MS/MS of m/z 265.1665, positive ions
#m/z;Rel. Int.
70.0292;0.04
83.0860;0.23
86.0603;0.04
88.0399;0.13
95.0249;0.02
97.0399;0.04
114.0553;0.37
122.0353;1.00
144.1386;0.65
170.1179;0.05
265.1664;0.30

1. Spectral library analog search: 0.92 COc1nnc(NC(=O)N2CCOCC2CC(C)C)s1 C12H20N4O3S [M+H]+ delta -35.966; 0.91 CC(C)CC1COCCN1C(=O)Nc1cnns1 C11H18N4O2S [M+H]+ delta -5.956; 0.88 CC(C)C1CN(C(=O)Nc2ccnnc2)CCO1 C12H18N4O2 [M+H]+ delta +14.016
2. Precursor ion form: [M+H]+
3. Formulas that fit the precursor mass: C13H20N4O2 (+2.3 ppm), C13H28OS2 (+4.0 ppm), C8H21ClN8 (+5.5 ppm), C12H24O6 (+7.3 ppm); 7 CHNOPSFCl formulas within 10 ppm
4. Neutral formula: C13H20N4O2
5. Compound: 3-(2-methylpropyl)-N-(pyridazin-4-yl)morpholine-4-carboxamide
6. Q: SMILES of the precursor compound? CC(C)CC1COCCN1C(=O)Nc1ccnnc1
7. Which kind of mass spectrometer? Bruker timsTOF Pro 2
8. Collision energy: stepped 20/40/60 eV
9. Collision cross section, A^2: 167.5
